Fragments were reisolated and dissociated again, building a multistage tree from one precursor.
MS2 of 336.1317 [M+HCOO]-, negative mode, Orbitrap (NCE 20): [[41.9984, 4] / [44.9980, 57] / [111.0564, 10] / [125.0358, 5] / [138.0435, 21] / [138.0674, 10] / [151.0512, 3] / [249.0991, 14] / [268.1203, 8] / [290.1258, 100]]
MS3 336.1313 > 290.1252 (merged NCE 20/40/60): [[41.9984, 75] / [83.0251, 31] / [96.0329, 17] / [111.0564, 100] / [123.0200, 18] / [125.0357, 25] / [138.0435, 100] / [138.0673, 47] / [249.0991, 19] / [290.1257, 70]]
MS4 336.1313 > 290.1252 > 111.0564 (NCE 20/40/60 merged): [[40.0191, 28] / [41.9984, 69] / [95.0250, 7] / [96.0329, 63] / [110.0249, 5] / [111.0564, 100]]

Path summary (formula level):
C14H18N5O5- -(CH2O2)-> C13H16N5O3- -(C8H9N3O2)-> C5H7N2O-
What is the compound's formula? C13H17N5O3
In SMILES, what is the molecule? Cc1noc(C)c1NC(=O)Cn1nc2n(c1=O)CCCC2
